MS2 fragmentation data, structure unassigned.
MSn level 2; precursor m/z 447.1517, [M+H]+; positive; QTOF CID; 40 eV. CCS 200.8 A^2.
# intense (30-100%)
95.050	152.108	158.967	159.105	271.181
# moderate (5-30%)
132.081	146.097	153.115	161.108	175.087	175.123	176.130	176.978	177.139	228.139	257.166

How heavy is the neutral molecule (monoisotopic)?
446.1431
Assign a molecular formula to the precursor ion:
C23H28ClN2O3S+
Annotate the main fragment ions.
158.967 C6H4ClOS+, 152.108 C9H14NO+, 95.050 C6H7O+
Mass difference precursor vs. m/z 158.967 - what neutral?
C17H24N2O2
Which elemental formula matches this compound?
C23H27ClN2O3S
Annotation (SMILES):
O=C(N1CCCN(c2ccccc2)CC1)C1(S(=O)(=O)c2ccc(Cl)cc2)CCCC1
